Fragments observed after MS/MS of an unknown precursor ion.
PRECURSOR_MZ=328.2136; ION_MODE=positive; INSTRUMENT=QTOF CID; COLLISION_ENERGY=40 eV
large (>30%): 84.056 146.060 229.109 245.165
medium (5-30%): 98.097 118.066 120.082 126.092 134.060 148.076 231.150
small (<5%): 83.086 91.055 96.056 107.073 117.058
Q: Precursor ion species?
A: [M+H]+
Q: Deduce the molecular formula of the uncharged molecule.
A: C18H25N5O
Q: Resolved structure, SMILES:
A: Cc1cc(C(=O)N2CCCC(C)C2)ccc1NCc1ncnn1C
Q: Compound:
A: 2-methyl-N-[(1-methyl-1H-1,2,4-triazol-5-yl)methyl]-4-(3-methylpiperidine-1-carbonyl)aniline
